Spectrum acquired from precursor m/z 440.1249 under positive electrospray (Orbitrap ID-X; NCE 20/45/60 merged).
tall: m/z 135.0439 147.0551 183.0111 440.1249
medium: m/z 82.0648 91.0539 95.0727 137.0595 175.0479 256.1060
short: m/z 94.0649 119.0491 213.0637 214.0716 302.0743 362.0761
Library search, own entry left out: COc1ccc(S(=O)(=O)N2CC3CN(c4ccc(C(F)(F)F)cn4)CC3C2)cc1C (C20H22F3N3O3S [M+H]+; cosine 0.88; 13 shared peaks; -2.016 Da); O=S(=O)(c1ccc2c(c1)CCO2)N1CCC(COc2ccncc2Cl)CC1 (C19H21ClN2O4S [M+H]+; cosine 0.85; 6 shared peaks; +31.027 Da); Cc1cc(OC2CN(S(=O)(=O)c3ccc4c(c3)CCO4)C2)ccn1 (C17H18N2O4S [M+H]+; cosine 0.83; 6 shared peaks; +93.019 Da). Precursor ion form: [M+H]+. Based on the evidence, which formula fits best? C20H20F3N3O3S. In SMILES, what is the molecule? O=S(=O)(c1ccc2c(c1)CCO2)N1CCC2CN(c3ccc(C(F)(F)F)cn3)CC21. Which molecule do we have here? 2-[1-(2,3-dihydro-1-benzofuran-5-sulfonyl)-octahydropyrrolo[2,3-c]pyrrol-5-yl]-5-(trifluoromethyl)pyridine.
